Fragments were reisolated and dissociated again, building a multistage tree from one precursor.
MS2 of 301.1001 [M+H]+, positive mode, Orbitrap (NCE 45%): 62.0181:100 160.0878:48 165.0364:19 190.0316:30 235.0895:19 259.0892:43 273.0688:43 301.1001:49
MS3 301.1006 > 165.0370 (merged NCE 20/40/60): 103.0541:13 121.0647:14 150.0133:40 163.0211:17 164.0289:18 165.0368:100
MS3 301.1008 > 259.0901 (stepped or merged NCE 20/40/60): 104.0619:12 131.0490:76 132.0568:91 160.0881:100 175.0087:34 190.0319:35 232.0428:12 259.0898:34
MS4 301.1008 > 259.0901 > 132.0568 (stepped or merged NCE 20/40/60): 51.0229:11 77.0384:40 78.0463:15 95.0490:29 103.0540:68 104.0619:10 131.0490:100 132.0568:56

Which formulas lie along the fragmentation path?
C16H17N2O2S+ -(C2H2O)-> C14H15N2OS+
Formula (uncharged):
C16H16N2O2S
Compound:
3-(4-ethoxyphenyl)-2,5-dimethyl-7H-[1,3]thiazolo[3,2-a]pyrimidin-7-one
Candidate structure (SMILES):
CCOc1ccc(-c2c(C)sc3nc(=O)cc(C)n23)cc1
